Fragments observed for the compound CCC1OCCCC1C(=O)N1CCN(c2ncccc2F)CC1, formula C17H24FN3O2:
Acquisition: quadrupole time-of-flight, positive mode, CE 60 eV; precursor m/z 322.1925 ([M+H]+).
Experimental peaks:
30-100%: 139.0676 [C7H8FN2+] | 5-30%: 95.0865 [C7H11+] 96.0254 [C5H3FN+] 112.0571 113.0518 [C5H6FN2+] 119.0612 137.0517 [C7H6FN2+] 165.0837 [C9H10FN2+] 166.0793 [C8H9FN3+] | 0-5%: 71.0504 [C4H7O+] 92.0507 93.0708 98.0405 [C5H5FN+] 138.0473 145.0778 150.0591 [C8H7FN2+]
Ion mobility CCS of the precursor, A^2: 174.4
